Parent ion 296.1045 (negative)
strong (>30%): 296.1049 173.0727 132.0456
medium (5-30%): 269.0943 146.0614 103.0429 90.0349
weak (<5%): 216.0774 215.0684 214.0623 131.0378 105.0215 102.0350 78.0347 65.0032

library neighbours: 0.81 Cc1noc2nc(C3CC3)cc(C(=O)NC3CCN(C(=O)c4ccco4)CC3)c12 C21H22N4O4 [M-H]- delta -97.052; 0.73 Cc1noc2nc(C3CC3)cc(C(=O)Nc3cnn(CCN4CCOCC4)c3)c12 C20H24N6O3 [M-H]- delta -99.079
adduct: [M-H]-
neutral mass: 297.1113
candidate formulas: C9H15N9OS (-0.8 ppm), C16H15N3O3 (+1.5 ppm), C13H22ClF2NS (-4.0 ppm), C14H12FN7 (-6.9 ppm); 33 CHNOPSFCl formulas within 10 ppm
formula: C16H15N3O3
fragments: 269.0943 C15H13N2O3-, 173.0727 C10H9N2O-, 131.0378 C8H5NO-, 65.0032 C4HO-
groups: amide, pyridine, furan
name: 6-cyclopropyl-N-[(furan-2-yl)methyl]-3-methyl-[1,2]oxazolo[5,4-b]pyridine-4-carboxamide
smiles: n1oc2nc(C3CC3)cc(C(=O)NCc3ccco3)c2c1C
instrument: Bruker timsTOF Pro 2
collision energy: 20/40/60 eV combined
ccs: 172.7
